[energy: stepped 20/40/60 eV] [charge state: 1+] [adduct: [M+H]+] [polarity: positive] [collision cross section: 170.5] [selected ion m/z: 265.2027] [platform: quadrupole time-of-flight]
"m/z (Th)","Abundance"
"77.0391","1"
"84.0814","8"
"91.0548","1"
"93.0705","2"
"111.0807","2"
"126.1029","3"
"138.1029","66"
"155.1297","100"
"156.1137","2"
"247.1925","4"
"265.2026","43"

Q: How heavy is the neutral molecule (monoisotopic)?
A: 264.1950
Q: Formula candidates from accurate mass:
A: C14H24N4O (+1.6 ppm), C12H29N2O2P (-4.7 ppm), C13H29ClN2O (-5.4 ppm); 6 CHNOPSFCl formulas within 10 ppm
Q: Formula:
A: C14H24N4O
Q: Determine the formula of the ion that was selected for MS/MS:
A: C14H25N4O+
Q: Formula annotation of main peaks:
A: 247.1925 C14H23N4+; 155.1297 C7H15N4+; 138.1029 C7H12N3+; 84.0814 C5H10N+
Q: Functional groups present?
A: amide
Q: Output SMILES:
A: CC(C)(C)c1nc(CNC(=O)CCC2CCC2)n[nH]1
Q: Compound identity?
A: N-[(5-tert-butyl-1H-1,2,4-triazol-3-yl)methyl]-3-cyclobutylpropanamide
